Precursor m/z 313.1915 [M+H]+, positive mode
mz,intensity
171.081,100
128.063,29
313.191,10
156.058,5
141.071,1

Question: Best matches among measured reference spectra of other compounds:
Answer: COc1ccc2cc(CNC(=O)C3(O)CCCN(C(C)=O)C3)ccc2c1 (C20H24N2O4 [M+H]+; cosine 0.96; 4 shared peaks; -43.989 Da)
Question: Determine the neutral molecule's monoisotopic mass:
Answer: 312.1838
Question: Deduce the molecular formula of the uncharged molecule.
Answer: C19H24N2O2
Question: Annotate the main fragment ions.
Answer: 171.081 C12H11O+; 156.058 C11H8O+; 128.063 C10H8+
Question: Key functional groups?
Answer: amide, methoxy, tertiary amine, benzene ring, piperidine
Question: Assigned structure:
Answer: CNC(=O)C1CCCN(Cc2ccc3cc(OC)ccc3c2)C1
Question: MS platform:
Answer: Bruker timsTOF Pro 2
Question: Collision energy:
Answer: stepped 20/40/60 eV
Question: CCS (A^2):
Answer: 179.8
